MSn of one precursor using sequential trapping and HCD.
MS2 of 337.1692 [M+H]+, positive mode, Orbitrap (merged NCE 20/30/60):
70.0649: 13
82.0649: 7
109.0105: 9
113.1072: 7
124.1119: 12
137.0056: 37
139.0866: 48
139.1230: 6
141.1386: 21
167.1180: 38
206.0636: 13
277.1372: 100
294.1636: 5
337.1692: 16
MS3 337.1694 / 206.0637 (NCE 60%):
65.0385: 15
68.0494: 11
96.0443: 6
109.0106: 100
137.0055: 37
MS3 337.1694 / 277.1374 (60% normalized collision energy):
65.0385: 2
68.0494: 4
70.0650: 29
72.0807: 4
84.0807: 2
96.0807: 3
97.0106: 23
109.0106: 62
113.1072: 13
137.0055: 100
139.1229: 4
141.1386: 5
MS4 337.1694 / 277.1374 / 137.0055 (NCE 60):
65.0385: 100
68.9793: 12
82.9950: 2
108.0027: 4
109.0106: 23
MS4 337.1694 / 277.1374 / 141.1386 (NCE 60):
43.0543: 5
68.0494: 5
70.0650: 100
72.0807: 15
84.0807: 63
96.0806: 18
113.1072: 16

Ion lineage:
C16H25N4O2S+, minus C5H13N3O gives C11H12NOS+
C16H25N4O2S+, minus CH4N2O gives C15H21N2OS+, minus C8H16N2 gives C7H5OS+
C16H25N4O2S+, minus CH4N2O gives C15H21N2OS+, minus C7H4OS gives C8H17N2+
formula	C16H24N4O2S
smiles	NC(=O)NC(CC(=O)N1CCC(N2CCCC2)C1)c1cccs1
